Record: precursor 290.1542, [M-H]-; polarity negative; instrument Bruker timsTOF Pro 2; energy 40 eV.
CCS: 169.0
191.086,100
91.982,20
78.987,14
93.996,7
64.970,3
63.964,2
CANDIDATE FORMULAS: C12H25N3O3S (-0.6 ppm), C15H21F4N (+1.6 ppm), C10H22FN7S (-9.2 ppm); 14 CHNOPSFCl formulas within 10 ppm
FORMULA: C12H25N3O3S
FRAGMENTS: 191.086 C7H15N2O2S-, 93.996 CH4NO2S-, 91.982 CH2NO2S-, 78.987 CH3O2S-
SMILES: CCC(C)NC(=O)N1CCCCC1CNS(C)(=O)=O
